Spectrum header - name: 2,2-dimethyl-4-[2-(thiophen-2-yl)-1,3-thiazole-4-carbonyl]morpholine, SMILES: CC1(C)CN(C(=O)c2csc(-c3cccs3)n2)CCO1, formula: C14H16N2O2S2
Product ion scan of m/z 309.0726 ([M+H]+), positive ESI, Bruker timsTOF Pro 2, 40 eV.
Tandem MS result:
mz: 237.016, rel: 5 | mz: 211.984, rel: 6 |
mz: 193.974, rel: 100 | mz: 192.990, rel: 11 |
mz: 165.979, rel: 23 | mz: 122.007, rel: 34 |
mz: 98.097, rel: 3
Collision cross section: 169.2
